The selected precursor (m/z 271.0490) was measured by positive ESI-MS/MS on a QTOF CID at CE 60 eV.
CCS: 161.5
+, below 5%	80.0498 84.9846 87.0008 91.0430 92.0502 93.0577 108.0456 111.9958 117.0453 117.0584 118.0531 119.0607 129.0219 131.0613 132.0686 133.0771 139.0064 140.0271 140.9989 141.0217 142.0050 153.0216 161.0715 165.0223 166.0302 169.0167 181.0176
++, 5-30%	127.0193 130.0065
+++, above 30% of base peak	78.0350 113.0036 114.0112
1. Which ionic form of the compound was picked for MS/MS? [M+H]+
2. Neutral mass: 270.0407
3. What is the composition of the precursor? C11H12ClN2O4+
4. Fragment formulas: 133.0771 C8H9N2+, 114.0112 C5H5ClN+, 78.0350 C5H4N+
5. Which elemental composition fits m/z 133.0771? C8H9N2+
6. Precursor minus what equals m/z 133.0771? C3H3ClO4
7. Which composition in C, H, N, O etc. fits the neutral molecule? C11H11ClN2O4
8. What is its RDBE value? 7
9. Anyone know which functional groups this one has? carboxylic acid; amide; pyridine; aryl chloride
10. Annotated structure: O=C(NC1CCOC1C(=O)O)c1ccncc1Cl
11. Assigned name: rac-(2R,3S)-3-(3-chloropyridine-4-amido)oxolane-2-carboxylic acid
